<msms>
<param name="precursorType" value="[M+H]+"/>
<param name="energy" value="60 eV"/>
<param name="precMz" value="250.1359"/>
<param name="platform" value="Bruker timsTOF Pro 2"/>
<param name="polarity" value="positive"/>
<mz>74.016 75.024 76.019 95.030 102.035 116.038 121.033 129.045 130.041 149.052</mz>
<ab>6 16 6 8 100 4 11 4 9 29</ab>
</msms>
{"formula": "C13H16FN3O", "smiles": "O=C(CNc1ccc(C#N)cc1F)NC(C)CC"}
